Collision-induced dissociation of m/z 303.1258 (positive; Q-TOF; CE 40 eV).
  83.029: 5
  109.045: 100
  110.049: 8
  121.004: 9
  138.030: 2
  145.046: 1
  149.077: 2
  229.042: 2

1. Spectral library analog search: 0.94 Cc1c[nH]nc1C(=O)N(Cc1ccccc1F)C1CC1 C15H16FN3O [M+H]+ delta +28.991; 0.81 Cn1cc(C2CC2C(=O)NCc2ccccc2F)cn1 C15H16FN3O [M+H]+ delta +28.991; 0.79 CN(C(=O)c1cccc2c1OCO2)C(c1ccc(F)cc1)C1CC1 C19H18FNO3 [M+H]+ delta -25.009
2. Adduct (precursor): [M+H]+
3. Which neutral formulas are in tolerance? C15H15FN4O2 (+2.1 ppm), C8H23N4O4PS (+2.5 ppm), C12H21F3O3S (+7.2 ppm), C10H18N6O3S (+8.0 ppm); 42 CHNOPSFCl formulas within 10 ppm
4. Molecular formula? C15H15FN4O2
5. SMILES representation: NC(=O)c1cc(C(=O)N(Cc2ccccc2F)C2CC2)n[nH]1
